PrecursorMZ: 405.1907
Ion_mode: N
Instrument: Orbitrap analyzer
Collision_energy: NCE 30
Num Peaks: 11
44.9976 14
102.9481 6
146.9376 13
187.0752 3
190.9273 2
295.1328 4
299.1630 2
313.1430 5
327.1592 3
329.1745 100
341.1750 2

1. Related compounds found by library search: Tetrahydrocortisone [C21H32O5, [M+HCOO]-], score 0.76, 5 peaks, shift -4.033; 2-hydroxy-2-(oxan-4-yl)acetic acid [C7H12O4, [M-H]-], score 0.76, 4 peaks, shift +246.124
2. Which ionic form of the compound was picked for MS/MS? [M+HCOO]-
3. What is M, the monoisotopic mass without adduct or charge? 360.1937
4. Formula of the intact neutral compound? C21H28O5
5. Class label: Steroids and steroid derivatives / Hydroxysteroids
6. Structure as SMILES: CC12C=CC(=O)C=C1CCC1C2C(O)CC2(C)C1CCC2(O)C(=O)CO
7. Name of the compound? prednisolone
